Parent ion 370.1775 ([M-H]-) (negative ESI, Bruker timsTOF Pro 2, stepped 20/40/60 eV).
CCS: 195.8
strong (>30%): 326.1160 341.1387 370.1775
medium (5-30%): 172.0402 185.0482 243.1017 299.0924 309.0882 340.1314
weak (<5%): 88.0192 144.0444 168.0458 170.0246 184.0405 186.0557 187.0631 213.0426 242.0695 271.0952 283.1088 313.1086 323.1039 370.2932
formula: C20H25N3O4
smiles: C1CN(C(=O)c2cc3c(OCC)cc4c(c3[nH]2)OC(C)C4)CCC1C(N)=O
name: 1-{5-ethoxy-2-methyl-2H,3H,8H-furo[3,2-g]indole-7-carbonyl}piperidine-4-carboxamide
